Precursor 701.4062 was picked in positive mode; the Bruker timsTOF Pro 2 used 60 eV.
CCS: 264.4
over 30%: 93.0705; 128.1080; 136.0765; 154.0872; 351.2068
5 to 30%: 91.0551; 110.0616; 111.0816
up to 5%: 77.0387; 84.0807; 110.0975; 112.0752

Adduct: [2M+H]+
Formula: C22H26N2O2
Diagnostic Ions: 91.0551 = benzyl/tropylium; 84.0807 = tetrahydropyridinium (piperidine type); 77.0387 = phenyl
Name: N-(2-{[1,1'-biphenyl]-3-yl}ethyl)-3-hydroxy-8-azabicyclo[3.2.1]octane-8-carboxamide
Smiles: O=C(NCCc1cccc(-c2ccccc2)c1)N1C2CCC1CC(O)C2
